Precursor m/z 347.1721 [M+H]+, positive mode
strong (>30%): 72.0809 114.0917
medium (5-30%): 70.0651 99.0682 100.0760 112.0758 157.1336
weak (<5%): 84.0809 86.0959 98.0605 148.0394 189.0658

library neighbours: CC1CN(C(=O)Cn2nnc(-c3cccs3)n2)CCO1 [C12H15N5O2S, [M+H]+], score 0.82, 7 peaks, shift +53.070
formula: C17H22N4O4
name: {[3-(1,3-dioxaindan-5-yl)-1,2,4-oxadiazol-5-yl]methyl}(methyl)[2-(morpholin-4-yl)ethyl]amine
smiles: c1(-c2ccc3c(c2)OCO3)noc(CN(C)CCN2CCOCC2)n1
instrument: Bruker timsTOF Pro 2
collision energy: 40 eV
ccs: 178.3
